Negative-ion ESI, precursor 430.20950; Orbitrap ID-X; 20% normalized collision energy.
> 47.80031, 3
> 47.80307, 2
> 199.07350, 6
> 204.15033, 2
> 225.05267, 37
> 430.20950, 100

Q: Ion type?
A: [M-H]-
Q: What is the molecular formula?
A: C22H25N9O
Q: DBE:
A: 15
Q: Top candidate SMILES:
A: CN1CCN(Cc2ccc(NC(=O)c3[nH]ncc3Nc3ncnc4[nH]ccc34)cc2)CC1
